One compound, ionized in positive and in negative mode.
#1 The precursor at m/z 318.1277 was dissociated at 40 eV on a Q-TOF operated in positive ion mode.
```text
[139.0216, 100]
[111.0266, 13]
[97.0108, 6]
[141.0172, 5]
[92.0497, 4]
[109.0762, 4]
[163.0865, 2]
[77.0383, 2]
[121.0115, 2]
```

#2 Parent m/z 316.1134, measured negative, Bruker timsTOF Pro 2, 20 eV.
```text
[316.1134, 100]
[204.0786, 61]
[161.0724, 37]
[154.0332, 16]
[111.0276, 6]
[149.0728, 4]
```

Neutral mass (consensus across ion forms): 317.1204 from 318.1277 as [M+H]+; 317.1207 from 316.1134 as [M-H]-
formula	C16H19N3O2S
fragments	from the [M-H]- precursor, 204.0786 C10H10N3O2-, 161.0724 C9H9N2O-, 154.0332 C7H8NOS-, 149.0728 C8H9N2O-, 111.0276 C6H7S-
smiles	O=C(CCNC(=O)c1sccc1CC)NCc1cccnc1
name	3-[(3-ethylthiophen-2-yl)formamido]-N-[(pyridin-3-yl)methyl]propanamide
